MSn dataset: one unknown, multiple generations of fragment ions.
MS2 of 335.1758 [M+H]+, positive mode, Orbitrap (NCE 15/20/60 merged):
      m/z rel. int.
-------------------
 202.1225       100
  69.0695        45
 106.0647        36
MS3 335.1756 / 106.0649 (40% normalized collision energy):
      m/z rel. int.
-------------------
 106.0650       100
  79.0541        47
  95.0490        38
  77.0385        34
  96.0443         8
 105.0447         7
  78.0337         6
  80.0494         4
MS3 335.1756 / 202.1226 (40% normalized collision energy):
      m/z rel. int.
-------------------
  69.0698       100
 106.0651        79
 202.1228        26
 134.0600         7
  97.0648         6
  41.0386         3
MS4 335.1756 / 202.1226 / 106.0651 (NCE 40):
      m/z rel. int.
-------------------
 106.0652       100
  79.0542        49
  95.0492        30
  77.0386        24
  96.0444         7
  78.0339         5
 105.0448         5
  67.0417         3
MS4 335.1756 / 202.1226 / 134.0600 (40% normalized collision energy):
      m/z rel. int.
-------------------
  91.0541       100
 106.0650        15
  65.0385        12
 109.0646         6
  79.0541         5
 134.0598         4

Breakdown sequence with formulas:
C21H23N2O2+, minus C14H15NO2 gives C7H8N+
C21H23N2O2+, minus C8H7NO gives C13H16NO+, minus C6H8O gives C7H8N+
C21H23N2O2+, minus C8H7NO gives C13H16NO+, minus C5H8 gives C8H8NO+
1. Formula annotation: C21H22N2O2
2. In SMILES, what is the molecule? C(Oc1ccc(CC#N)cc1)c1cccc(NC(=O)C2CCCC2)c1
